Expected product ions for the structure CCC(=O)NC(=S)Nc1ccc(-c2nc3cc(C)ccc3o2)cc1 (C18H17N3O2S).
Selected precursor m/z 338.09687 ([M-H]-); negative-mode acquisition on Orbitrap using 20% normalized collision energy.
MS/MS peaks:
57.97520:46 "CNS-"
72.04496:100 "C3H6NO-"
223.08775:89 "C14H11N2O-"
248.08305:43
279.11423:74
338.09842:10 "C18H16N3O2S-"
